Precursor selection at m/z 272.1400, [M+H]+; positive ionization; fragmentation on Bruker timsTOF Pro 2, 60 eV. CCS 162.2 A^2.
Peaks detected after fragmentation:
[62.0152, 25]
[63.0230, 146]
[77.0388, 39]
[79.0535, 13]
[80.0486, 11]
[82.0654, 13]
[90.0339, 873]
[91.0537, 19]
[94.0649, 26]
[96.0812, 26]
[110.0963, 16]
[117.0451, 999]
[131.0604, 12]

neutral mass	271.1321
precursor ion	C15H18N3O2+
fragments	117.0451 C7H5N2+, 90.0339 C6H4N+, 77.0388 C6H5+, 63.0230 C5H3+
formula	C15H17N3O2
rdbe	9
groups	amide; nitrile; pyridine; piperidine
smiles	Cc1nc(C(=O)N2CCCC3COCC32)ccc1C#N
